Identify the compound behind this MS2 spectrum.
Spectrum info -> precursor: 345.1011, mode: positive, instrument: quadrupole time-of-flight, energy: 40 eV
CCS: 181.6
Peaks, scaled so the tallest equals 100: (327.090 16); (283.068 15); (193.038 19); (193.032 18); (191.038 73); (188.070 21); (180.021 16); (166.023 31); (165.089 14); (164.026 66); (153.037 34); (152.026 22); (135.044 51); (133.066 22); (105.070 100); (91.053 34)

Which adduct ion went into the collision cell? [M+H]+
Deduce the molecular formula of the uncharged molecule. C18H17ClN2O3
Functional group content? alcohol; methoxy; aniline nitrogen; benzene ring; aryl chloride
Write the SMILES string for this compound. COc1ccccc1-c1cnc(CNc2cc(CO)ccc2Cl)o1
